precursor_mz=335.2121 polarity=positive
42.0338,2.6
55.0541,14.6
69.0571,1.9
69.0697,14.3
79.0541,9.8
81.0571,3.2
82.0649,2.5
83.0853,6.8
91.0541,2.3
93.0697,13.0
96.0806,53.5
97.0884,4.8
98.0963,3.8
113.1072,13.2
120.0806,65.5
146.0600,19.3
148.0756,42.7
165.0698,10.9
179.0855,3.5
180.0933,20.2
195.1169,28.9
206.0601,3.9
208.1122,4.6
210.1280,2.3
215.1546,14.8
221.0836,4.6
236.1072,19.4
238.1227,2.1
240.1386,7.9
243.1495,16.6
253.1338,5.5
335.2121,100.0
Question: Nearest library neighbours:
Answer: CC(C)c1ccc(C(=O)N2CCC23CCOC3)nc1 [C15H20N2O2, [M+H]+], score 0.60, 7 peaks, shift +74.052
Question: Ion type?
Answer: [M+H-H2O]+
Question: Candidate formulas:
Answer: C22H28N2O2 (+0.9 ppm), C19H32ClF3 (+2.6 ppm), C17H28F4N2O (+4.6 ppm); 15 CHNOPSFCl formulas within 5 ppm
Question: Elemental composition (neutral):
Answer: C22H28N2O2
Question: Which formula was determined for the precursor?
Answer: C22H27N2O+
Question: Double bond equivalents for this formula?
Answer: 10
Question: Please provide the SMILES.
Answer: Cc1ccc(C(O)(C(=O)NNC2CCCCC2)c2ccc(C)cc2)cc1
Question: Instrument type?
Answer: Orbitrap ID-X, MSn scans merged into one pseudo-MS2
Question: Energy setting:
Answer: NCE 20/30/40/60 merged
